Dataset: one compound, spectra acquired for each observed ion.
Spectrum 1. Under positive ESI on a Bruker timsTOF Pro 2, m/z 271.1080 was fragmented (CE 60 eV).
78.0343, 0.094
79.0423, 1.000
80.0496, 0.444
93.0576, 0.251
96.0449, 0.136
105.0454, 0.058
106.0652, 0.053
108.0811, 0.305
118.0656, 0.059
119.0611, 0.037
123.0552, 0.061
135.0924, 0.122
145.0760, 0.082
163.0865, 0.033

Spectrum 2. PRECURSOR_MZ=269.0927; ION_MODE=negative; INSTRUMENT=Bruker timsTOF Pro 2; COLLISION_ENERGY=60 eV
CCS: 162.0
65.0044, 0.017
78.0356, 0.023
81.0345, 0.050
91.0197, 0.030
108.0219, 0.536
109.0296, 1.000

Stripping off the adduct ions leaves 270.1007 from 271.1080 as [M+H]+, 270.1000 from 269.0927 as [M-H]-.
Q: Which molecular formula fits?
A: C15H14N2O3
Q: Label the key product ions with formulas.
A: from the [M-H]- precursor, 109.0296 C6H5O2-; 108.0219 C6H4O2-; 81.0345 C5H5O-
Q: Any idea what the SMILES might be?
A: O=C(NCC1COc2ccccc2O1)c1ccncc1
